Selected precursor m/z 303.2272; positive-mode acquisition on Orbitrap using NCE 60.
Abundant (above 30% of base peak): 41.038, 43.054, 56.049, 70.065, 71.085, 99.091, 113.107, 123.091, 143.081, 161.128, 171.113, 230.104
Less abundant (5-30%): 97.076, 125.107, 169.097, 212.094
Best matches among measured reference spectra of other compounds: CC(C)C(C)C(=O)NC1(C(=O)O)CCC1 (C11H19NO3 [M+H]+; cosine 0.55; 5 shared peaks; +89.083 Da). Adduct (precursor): [M+H]+. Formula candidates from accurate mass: C15H30N2O4 (-2.1 ppm), C16H31FN2S (+2.4 ppm). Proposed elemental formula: C15H30N2O4. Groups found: alcohol, tertiary amine, carbamate, piperazine. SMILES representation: CCOC(=O)N1CCN(CC(O)COC(C)(C)CC)CC1.
